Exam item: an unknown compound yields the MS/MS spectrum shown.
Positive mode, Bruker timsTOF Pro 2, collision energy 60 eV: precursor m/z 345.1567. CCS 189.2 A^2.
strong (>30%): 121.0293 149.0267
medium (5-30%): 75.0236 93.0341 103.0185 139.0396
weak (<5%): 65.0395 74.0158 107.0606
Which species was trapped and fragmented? [M+H]+. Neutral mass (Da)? 344.1485. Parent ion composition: C17H21N4O4+. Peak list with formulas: 149.0267 C11H3N+, 121.0293 C7H5O2+, 93.0341 C6H5O+. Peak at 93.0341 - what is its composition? C6H5O+. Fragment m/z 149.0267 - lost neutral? C6H18N3O4. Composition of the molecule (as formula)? C17H20N4O4. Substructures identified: carboxylic acid; amide; benzene ring; piperidine. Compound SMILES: CCn1c(C2CCN(C(=O)c3ccc(C(=O)O)cc3)CC2)n[nH]c1=O.
